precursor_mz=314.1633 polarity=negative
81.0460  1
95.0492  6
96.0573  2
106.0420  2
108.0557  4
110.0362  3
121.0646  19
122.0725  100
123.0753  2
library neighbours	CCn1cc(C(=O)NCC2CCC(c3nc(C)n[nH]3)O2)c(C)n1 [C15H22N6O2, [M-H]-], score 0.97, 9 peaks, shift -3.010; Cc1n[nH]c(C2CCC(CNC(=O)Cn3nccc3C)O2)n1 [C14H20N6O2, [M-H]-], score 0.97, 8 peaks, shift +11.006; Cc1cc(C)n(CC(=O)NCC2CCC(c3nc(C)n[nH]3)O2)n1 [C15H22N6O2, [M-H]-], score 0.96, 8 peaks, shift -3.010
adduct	[M-H]-
neutral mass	315.1695
formula	C16H21N5O2
precursor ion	C16H20N5O2-
smiles	Cc1n[nH]c(C2CCC(CNC(=O)c3cccn3C3CC3)O2)n1
instrument	Bruker timsTOF Pro 2
collision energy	60 eV
ccs	186.6
